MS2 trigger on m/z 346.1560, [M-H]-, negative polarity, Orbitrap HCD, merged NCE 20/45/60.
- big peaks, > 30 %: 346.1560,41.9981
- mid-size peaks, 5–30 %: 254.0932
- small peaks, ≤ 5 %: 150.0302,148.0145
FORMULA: C21H21N3O2
PRECURSOR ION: C21H20N3O2-
FRAGMENTS: 254.0932 C14H12N3O2-, 150.0302 C6H4N3O2-, 41.9981 CNO-
NEUTRAL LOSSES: C7H8 (toluene) to 254.0932
DIAGNOSTIC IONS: 41.9981 = cyanate
GROUPS: lactam; urea; benzene ring
SMILES: C1(c2ccccc2C)NC(=O)NC2=C1C(=O)N(CCc1ccccc1)C2
